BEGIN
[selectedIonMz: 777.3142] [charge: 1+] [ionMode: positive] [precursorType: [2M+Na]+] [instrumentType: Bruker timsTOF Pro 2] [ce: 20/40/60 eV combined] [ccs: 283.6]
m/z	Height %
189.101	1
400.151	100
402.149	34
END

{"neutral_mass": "377.1619", "formula": "C18H24ClN5O2", "precursor_ion": "C36H48Cl2N10NaO4+", "smiles": "COc1ccc(Cl)cc1CN(C)C(=O)c1nnn(C2CCNCC2)c1C"}
